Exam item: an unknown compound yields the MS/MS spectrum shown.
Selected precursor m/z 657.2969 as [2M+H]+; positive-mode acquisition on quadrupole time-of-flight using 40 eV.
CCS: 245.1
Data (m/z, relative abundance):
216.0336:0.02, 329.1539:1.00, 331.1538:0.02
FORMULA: C15H24N2O4S
SMILES: CCC1CCCN(C(=O)c2cc(S(=O)(=O)N(C)C)oc2C)C1
